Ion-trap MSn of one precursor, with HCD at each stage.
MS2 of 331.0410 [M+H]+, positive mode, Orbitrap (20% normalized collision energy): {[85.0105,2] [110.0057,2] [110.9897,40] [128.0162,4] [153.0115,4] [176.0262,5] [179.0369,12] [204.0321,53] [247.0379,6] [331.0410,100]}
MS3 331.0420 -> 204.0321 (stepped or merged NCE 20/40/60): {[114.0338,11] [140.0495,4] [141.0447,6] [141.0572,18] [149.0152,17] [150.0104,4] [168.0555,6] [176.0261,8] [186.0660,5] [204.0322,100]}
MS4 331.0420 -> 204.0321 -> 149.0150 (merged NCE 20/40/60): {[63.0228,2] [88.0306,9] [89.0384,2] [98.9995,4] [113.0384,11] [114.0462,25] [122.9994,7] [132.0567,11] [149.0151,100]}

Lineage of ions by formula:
C15H12ClN4OS+ -(C5H5NOS)-> C10H7ClN3+ -(CHN3)-> C9H6Cl+
formula	C15H11ClN4OS
smiles	O=C(NN=Cc1cn[nH]c1-c1ccc(Cl)cc1)c1cccs1
